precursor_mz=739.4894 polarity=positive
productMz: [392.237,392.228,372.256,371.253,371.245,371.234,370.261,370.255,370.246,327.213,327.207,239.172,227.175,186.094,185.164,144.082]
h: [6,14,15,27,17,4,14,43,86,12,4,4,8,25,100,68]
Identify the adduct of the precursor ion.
[2M+H]+
Empirical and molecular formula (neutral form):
C22H31N3O2
Identify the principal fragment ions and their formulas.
327.207 C20H27N2O2+; 227.175 C12H23N2O2+; 185.164 C10H21N2O+; 144.082 C10H10N+
Enter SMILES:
Cc1ccc2[nH]cc(CCC(=O)N3CCN(CC4CCOCC4)CC3)c2c1
Name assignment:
3-(5-methyl-1H-indol-3-yl)-1-{4-[(oxan-4-yl)methyl]piperazin-1-yl}propan-1-one
Instrument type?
Bruker timsTOF Pro 2
Collision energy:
60 eV
Collision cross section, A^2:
279.6
